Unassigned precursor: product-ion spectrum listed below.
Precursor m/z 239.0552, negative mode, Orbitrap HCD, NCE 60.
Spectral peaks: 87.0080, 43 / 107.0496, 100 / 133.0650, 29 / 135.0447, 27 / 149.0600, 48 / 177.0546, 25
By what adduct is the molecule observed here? [M-H]-
Proposed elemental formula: C11H12O6
Inferred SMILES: O=C(O)CC(O)(Cc1ccc(O)cc1)C(=O)O
Common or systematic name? Eucomic acid
Documented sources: Vicia faba
